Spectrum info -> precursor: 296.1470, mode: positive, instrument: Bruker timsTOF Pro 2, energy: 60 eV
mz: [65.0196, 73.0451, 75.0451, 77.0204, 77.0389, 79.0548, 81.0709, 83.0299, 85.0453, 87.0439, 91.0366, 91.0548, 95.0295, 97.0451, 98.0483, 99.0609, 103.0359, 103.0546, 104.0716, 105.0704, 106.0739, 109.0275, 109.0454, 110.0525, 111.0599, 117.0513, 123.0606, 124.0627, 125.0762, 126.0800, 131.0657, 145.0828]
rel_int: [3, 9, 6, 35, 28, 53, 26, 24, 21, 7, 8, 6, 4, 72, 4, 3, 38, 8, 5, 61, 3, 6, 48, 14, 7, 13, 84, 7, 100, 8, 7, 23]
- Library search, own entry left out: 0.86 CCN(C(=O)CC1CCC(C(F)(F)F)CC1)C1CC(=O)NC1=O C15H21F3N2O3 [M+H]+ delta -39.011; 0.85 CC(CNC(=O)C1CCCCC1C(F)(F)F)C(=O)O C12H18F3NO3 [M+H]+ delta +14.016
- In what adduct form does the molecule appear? [M+H]+
- Exact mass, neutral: 295.1395
- Formula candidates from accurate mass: C13H20F3NO3 (+0.7 ppm), C6H17F4N7O2 (+5.9 ppm), C11H17F4N5 (-7.7 ppm), C19H18FNO (+8.4 ppm); 22 CHNOPSFCl formulas within 10 ppm
- Which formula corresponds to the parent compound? C13H20F3NO3
- For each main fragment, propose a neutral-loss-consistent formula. 125.0762 C8H10F+, 123.0606 C8H8F+, 97.0451 C6H6F+
- Record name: methyl 3-{2-[4-(trifluoromethyl)cyclohexyl]acetamido}propanoate
- Give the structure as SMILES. COC(=O)CCNC(=O)CC1CCC(C(F)(F)F)CC1
